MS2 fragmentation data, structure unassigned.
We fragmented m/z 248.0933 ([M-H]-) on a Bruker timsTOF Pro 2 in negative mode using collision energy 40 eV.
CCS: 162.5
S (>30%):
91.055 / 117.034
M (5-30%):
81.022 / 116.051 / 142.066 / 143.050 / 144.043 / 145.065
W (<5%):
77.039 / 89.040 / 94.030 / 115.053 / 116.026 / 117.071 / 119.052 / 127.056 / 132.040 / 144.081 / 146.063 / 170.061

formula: C13H15NO4
smiles: COC1CN(C(=O)Cc2cccc(C(=O)O)c2)C1
name: 3-[2-(3-methoxyazetidin-1-yl)-2-oxoethyl]benzoic acid
